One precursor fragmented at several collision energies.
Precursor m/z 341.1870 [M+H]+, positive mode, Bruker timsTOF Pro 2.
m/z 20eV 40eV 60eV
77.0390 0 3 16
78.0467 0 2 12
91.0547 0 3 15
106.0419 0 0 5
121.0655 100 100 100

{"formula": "C20H24N2O3", "smiles": "COc1ccc(CN2CCN(C(=O)C3CC3c3ccco3)CC2)cc1", "name": "1-[2-(furan-2-yl)cyclopropanecarbonyl]-4-[(4-methoxyphenyl)methyl]piperazine"}
